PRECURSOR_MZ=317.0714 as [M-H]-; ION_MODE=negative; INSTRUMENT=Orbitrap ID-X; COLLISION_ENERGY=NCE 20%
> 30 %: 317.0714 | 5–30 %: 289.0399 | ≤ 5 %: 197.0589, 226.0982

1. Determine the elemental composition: C14H14N4O3S
2. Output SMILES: CCOc1ccccc1S(=O)(=O)Nc1cnc2ccnn2c1
